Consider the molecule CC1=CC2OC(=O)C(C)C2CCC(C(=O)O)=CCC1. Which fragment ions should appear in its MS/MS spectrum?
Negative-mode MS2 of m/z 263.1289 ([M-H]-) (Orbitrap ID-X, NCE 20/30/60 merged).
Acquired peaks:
abundant (>30%) | 263.1276, 73.0293, 219.1383
low abundance (<5%) | 55.0186, 245.1172, 139.0765, 201.1282
